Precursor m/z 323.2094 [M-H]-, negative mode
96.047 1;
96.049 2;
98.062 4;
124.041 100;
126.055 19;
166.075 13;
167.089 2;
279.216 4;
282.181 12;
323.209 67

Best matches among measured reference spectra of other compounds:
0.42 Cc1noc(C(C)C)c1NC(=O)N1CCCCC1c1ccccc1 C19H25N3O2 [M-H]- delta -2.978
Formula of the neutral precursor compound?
C16H28N4O3
Groups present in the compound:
alcohol, tertiary amine, urea, pyrrolidine
Report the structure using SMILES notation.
Cc1noc(C(C)C)c1NC(=O)N1CCC(N(C)CCO)C1C
Instrument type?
Bruker timsTOF Pro 2
CE:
20 eV
Collision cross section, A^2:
187.7
